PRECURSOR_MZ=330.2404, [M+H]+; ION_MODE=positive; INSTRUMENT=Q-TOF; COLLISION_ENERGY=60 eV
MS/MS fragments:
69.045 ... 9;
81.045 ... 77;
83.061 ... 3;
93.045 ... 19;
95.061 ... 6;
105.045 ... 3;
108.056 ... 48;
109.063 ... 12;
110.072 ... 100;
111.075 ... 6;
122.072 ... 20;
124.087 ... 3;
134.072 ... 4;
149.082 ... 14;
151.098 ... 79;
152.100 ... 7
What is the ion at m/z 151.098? C7H11N4+. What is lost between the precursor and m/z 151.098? C10H17N3. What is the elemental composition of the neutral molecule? C17H27N7. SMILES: CN(Cc1nccc(N)n1)CC1CCCN(C)C1c1cnn(C)c1.
